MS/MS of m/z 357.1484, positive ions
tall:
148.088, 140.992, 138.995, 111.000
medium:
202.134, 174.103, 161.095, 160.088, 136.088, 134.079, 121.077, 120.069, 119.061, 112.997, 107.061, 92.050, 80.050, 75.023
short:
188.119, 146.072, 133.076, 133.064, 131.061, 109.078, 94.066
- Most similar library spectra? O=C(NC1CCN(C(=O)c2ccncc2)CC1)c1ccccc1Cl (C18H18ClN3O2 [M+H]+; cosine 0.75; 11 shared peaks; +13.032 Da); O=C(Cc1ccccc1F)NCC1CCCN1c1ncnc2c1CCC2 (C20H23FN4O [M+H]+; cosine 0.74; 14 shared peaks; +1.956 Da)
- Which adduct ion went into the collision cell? [M+H]+
- State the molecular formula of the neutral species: C19H21ClN4O
- Which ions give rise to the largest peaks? 160.088 C9H10N3+, 138.995 C7H4ClO+, 111.000 C6H4Cl+
- Candidate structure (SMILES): C1CCN(c2ncnc3c2CCC3)C1CNC(=O)c1ccccc1Cl
- Instrument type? Bruker timsTOF Pro 2
- CE: 60 eV
- Collision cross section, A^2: 178.9
